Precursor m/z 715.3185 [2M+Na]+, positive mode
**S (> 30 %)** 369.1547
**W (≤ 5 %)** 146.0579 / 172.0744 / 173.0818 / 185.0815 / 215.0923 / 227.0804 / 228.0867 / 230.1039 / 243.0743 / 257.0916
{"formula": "C17H22N4O4", "smiles": "CCn1cc(OC2COCC2NC(=O)c2ncc(C)cc2OC)cn1", "instrument": "Bruker timsTOF Pro 2", "collision_energy": "60 eV", "ccs": "267.4"}
